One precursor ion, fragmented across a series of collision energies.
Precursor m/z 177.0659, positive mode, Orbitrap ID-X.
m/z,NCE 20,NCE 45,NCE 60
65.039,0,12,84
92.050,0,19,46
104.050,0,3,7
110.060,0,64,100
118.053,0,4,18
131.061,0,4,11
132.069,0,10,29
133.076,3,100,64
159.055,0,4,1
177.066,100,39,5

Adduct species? [M+H]+. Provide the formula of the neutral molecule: C9H8N2O2. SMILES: Cc1ccn2c(C(=O)O)cnc2c1.
